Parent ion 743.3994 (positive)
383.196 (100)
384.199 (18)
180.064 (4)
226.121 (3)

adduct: [2M+Na]+
neutral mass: 360.2049
formula: C20H28N2O4
fragments: 180.064 C7H11NNaO3+
smiles: O=C(NCC1CCC(CO)O1)N1CCCC2OC(c3ccccc3)CC21
instrument: Bruker timsTOF Pro 2
collision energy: stepped 20/40/60 eV
ccs: 261.2
